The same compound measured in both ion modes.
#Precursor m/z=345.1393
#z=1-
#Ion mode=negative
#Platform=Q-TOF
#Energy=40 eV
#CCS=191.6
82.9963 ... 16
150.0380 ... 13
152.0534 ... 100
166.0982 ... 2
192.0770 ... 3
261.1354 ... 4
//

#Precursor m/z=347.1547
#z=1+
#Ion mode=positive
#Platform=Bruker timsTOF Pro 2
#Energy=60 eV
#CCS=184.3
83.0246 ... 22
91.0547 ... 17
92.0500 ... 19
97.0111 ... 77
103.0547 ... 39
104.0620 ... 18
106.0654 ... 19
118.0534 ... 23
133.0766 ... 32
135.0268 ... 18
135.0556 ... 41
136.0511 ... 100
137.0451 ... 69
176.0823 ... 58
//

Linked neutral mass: 346.1466 from 345.1393 as [M-H]-, 346.1474 from 347.1547 as [M+H]+
Formula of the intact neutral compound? C17H22N4O2S
Q: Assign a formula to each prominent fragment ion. from the [M-H]- precursor, 261.1354 C13H17N4O2-, 152.0534 C8H10NS-, 150.0380 C8H8NS-, 82.9963 C4H3S-
Structure, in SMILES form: c1csc(C2CCCN2C(=O)Nc2cc(C3CCCO3)nn2C)c1
